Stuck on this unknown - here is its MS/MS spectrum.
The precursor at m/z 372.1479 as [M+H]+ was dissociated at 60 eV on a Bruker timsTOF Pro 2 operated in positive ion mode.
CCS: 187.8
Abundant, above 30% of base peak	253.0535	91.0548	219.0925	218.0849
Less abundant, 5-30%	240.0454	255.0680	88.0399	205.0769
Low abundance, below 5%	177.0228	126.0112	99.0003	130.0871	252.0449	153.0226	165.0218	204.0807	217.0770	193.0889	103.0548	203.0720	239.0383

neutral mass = 371.1401
precursor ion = C20H23ClN3O2+
fragments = 255.0680 C15H12ClN2+; 253.0535 C15H10ClN2+; 219.0925 C15H11N2+; 91.0548 C7H7+; 88.0399 C3H6NO2+
diagnostic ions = 91.0548 = benzyl/tropylium
formula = C20H22ClN3O2
rdbe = 11
smiles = n1(Cc2ccccc2)c(CN(CC(=O)O)C(C)C)nc2cc(Cl)ccc21
